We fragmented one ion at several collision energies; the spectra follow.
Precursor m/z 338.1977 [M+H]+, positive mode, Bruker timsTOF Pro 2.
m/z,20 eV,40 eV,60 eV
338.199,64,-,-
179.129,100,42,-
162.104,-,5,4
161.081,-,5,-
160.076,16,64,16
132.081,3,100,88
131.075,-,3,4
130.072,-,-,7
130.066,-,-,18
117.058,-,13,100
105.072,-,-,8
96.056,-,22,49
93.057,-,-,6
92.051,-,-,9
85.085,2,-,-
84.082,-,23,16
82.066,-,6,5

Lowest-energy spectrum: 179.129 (C9H15N4+) on top. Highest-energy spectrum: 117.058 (C8H7N+) on top.
Question: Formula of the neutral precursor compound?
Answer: C19H23N5O
Question: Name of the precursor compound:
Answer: N-[1-(5,6,7,8-tetrahydroquinoline-8-carbonyl)piperidin-4-yl]pyridazin-3-amine
Question: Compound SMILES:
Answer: O=C(C1CCCc2cccnc21)N1CCC(Nc2cccnn2)CC1
